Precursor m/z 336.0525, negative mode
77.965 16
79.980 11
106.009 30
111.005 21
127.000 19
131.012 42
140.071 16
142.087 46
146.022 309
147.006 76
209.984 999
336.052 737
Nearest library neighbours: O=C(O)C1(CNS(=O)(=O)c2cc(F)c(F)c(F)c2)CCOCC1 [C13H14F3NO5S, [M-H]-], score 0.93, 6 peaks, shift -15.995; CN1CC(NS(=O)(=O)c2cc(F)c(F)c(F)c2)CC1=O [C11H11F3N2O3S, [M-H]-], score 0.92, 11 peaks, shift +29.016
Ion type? [M-H]-
Neutral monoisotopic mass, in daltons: 337.0596
Formulas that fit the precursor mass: C13H14F3NO4S (+0.6 ppm), C13H18Cl2FN3S (+4.5 ppm), C8H12ClF4N5O3 (+9.8 ppm); 93 CHNOPSFCl formulas within 10 ppm
What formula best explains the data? C13H14F3NO4S
Identify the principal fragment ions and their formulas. 209.984 C6H3F3NO2S-; 142.087 C7H12NO2-; 131.012 C6H2F3-
Structure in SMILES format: O=C(O)C1CCC(NS(=O)(=O)c2cc(F)c(F)c(F)c2)CC1
Can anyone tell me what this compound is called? 4-(3,4,5-trifluorobenzenesulfonamido)cyclohexane-1-carboxylic acid
Instrument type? Bruker timsTOF Pro 2
Which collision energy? stepped 20/40/60 eV
Collision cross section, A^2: 169.8
